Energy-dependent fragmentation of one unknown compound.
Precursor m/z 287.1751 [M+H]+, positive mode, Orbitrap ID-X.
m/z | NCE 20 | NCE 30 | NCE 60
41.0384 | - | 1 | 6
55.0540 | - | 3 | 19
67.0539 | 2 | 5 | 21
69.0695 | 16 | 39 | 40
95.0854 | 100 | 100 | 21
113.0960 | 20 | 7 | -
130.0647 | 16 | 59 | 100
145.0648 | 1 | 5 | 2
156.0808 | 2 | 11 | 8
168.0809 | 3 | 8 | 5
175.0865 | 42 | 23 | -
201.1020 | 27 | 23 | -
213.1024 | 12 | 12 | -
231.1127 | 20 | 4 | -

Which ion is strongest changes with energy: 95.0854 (C7H11+) at the low end, 130.0647 (C9H8N+) at the high end.
FORMULA	C17H22N2O2
SMILES	CC1(C)CC(NC(=O)Cn2ccc3ccccc32)CCO1
